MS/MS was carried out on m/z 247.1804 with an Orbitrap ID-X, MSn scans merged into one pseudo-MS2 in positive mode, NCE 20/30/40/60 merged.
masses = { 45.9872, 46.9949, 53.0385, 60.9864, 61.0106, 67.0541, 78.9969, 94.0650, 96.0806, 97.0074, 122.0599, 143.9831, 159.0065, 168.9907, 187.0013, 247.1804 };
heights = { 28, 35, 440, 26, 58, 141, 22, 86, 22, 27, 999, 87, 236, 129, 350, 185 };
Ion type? [M+H-H2O]+. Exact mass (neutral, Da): 264.1838. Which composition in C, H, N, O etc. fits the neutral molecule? C15H24N2O2. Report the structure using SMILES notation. Cc1ccc(C(=O)NCC2(O)CCCCCC2)n1C.
